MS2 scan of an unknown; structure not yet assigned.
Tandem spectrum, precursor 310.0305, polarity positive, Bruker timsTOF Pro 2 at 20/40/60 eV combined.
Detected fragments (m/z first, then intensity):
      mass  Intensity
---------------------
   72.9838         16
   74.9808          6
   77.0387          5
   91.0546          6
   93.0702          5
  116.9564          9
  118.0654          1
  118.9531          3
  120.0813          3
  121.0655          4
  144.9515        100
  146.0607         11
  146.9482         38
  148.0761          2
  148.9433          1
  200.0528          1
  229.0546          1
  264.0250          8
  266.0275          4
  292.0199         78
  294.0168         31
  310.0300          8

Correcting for [M+H]+, the parent compound comes out at 310.0305 - 1.0073 = 309.0232 Da.
We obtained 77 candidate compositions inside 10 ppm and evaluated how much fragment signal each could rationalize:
C14H12ClNO3S +1.9 ppm, 76%
C13H12NO4PS +2.5 ppm, 76%
C8H13ClN5O2PS +5.2 ppm, 75%
Tie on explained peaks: C14H12ClNO3S vs C13H12NO4PS. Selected C14H12ClNO3S at +1.9 ppm, RDBE 9.
Can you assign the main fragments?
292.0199 C14H11ClNO2S+, loss of water (H2O)
264.0250 C13H11ClNOS+, loss of formic acid (or H2O + CO) (CH2O2)
146.0607 C9H8NO+, loss of C5H5ClO2S
144.9515 C5H2ClOS+, loss of C9H11NO2
116.9564 C4H2ClS+, loss of C10H11NO3
Fragment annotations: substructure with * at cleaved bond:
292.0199 *C(=O)c1cc(NC(=O)c2ccc(Cl)s2)cc(C)c1C
264.0250 *c1cc(NC(=O)c2ccc(Cl)s2)cc(C)c1C
144.9515 *C(=O)c1ccc(Cl)s1
116.9564 *c1ccc(Cl)s1
Hit: 5-(5-chlorothiophene-2-amido)-2,3-dimethylbenzoic acid, C14H12ClNO3S, Cc1cc(NC(=O)c2ccc(Cl)s2)cc(C(=O)O)c1C
